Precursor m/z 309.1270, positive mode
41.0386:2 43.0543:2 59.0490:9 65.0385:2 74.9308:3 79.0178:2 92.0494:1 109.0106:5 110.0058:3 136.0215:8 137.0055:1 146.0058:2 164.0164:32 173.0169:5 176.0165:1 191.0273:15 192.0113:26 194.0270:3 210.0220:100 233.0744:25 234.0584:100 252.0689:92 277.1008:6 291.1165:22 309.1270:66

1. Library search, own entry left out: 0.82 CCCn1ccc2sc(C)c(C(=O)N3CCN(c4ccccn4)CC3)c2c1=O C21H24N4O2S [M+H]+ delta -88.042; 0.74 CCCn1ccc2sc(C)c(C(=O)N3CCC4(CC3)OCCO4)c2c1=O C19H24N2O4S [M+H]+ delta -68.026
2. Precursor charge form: [M+H]+
3. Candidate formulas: C13H14F2N6O (0.0 ppm), C15H20N2O3S (+0.8 ppm), C13H22FO5P (+2.7 ppm), C9H21N6O2PS (+4.2 ppm); 20 CHNOPSFCl formulas within 5 ppm
4. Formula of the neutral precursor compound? C15H20N2O3S
5. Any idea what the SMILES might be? CCCn1ccc2sc(C)c(C(=O)NCCOC)c2c1=O
6. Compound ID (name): N-(2-METHOXYETHYL)-2-METHYL-4-OXO-5-PROPYL-4H,5H-THIENO[3,2-C]PYRIDINE-3-CARBOXAMIDE
7. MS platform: Orbitrap ID-X, MSn scans merged into one pseudo-MS2
8. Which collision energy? stepped or merged NCE 20/30/40/60
